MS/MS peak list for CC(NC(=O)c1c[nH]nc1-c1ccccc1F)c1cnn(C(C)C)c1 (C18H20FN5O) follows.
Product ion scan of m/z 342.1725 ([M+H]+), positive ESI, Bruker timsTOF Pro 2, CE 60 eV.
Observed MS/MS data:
+++ (30-100%): m/z 189.0461 [C10H6FN2O+]	95.0608 [C5H7N2+]
++ (5-30%): m/z 163.0668 [C9H8FN2+]	162.0353	134.0406	133.0455	122.0404	116.0499	69.0455 [C3H5N2+]	68.0499
+ (0-5%): m/z 146.0403 [C9H5FN+]	136.0563	107.0296	78.0340 [C5H4N+]
CCS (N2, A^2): 182.3
